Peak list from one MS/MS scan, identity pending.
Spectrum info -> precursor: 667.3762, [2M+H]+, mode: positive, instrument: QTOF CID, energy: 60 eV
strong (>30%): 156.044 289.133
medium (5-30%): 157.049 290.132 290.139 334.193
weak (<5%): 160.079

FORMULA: C21H23N3O
SMILES: CN(C)Cc1ccc(CN(C)C(=O)c2ccc3ncccc3c2)cc1
